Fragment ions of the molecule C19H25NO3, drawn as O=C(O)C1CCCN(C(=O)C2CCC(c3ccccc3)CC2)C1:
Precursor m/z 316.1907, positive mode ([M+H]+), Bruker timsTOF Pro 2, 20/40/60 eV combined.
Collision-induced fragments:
91.055 100 C7H7+
130.087 62 C6H12NO2+
316.191 32 C19H26NO3+
159.117 27 C12H15+
112.076 16 C6H10NO+
84.081 16 C5H10N+
81.070 10 C6H9+
117.070 9 C9H9+
298.181 8 C19H24NO2+
79.055 2 C6H7+
115.055 2 C9H7+
